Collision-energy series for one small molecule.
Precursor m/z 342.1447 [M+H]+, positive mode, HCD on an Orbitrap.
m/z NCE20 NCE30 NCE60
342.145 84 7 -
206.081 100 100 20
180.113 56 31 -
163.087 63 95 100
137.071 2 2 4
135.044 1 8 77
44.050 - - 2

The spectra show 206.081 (C11H12NO3+) as the strongest signal at low energy, with 163.087 (C9H11N2O+) taking its place at high energy.
Key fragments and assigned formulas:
206.081 C11H12NO3+, 180.113 C9H14N3O+, 163.087 C9H11N2O+, 135.044 C8H7O2+
Empirical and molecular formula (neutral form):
C18H19N3O4
Structure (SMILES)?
O=C(Cc1ccc2c(c1)OCO2)NCCn1nc2c(cc1=O)CCC2
